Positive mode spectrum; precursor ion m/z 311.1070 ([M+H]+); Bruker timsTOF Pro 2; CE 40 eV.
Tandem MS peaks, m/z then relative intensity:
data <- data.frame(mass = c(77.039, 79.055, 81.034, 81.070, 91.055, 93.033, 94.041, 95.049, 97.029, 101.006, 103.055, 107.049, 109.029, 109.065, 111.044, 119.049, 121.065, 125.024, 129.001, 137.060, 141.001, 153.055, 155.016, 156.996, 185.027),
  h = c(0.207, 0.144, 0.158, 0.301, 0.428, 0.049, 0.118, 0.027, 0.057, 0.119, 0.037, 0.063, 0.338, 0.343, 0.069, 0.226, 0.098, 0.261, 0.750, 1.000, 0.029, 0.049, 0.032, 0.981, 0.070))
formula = C14H18N2O4S
smiles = CCOc1ccc(OCC)c(S(=O)(=O)n2ccc(C)n2)c1
name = 1-(2,5-diethoxybenzenesulfonyl)-3-methyl-1H-pyrazole
